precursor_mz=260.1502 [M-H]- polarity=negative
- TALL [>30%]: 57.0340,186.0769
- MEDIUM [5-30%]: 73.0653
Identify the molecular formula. C12H23NO5. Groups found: carboxylic acid; carbamate. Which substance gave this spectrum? Boc-Ser(tBu)-OH. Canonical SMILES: CC(C)(C)OCC(NC(=O)OC(C)(C)C)C(=O)O. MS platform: Orbitrap ID-X. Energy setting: stepped or merged NCE 15/20/60.
